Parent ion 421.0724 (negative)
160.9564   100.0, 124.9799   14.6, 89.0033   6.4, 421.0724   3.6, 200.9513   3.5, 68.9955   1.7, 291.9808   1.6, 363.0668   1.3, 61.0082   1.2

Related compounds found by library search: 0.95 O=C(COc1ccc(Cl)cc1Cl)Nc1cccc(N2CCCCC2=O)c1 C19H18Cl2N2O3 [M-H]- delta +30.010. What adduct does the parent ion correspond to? [M-H]-. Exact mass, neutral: 422.0800. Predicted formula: C20H20Cl2N2O4. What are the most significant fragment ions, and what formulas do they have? 160.9564 C6H3Cl2O-, 124.9799 C6H2ClO-, 89.0033 C6HO-. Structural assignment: CN1C(=O)C(C)(C)COc2cc(NC(=O)COc3ccc(Cl)cc3Cl)ccc21. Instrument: Orbitrap ID-X, MSn scans merged into one pseudo-MS2. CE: NCE 20/30/40/60 merged.
